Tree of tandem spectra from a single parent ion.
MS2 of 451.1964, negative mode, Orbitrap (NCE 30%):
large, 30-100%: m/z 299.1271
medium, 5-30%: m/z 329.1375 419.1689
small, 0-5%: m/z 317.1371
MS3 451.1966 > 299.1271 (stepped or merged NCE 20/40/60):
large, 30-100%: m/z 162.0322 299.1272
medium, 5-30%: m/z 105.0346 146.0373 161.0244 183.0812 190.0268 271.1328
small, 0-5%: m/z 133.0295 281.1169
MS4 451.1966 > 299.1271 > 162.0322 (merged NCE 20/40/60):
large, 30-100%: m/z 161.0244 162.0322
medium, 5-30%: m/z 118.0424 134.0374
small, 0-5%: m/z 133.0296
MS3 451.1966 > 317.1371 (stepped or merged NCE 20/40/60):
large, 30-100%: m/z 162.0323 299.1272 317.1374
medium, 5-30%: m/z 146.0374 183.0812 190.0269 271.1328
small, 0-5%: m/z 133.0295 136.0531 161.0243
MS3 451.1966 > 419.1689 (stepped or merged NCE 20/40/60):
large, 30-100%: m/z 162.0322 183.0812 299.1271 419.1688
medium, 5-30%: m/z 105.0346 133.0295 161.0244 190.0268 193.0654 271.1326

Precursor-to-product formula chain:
C23H31O9- -(C5H12O5)-> C18H19O4- -(C9H13O)-> C9H6O3-
C23H31O9- -(C5H10O4)-> C18H21O5-
C23H31O9- -(CH4O)-> C22H27O8-
1. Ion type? [M-H]-
2. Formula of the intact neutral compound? C23H32O9
3. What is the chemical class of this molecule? Organooxygen compounds / Carbohydrates and carbohydrate conjugates
4. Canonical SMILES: CCCC=CC=CCCc1cc(O)c(C2OC(CO)C(O)C(O)C2O)c(O)c1C(=O)OC
